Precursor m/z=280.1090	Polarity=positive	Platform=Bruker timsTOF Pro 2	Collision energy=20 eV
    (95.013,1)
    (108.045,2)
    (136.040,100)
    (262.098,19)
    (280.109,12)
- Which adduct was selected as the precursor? [M+H]+
- Give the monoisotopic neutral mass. 279.1008
- Major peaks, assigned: 262.098 C16H12N3O+; 136.040 C7H6NO2+
- What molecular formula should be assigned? C16H13N3O2
- Double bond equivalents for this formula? 12
- Structure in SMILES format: c1ccc2cccnc2c1NC(=O)c1ccc(OC)nc1
- Name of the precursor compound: 6-methoxy-N-(quinolin-8-yl)pyridine-3-carboxamide
